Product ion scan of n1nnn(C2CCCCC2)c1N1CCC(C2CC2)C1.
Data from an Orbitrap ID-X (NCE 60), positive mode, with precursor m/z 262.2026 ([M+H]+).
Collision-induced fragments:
mz,intensity
55.0540,100
67.0539,25
83.0852,9
95.0852,19
96.0553,7
98.0458,10
110.0709,5
137.1070,13
